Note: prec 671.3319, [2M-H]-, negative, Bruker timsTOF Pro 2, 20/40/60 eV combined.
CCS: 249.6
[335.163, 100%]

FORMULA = C18H20N6O
FRAGMENTS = 335.163 C18H19N6O-
SMILES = C1(c2ccnn2C)CCCN(C(=O)c2cccc(-c3ncn[nH]3)c2)C1
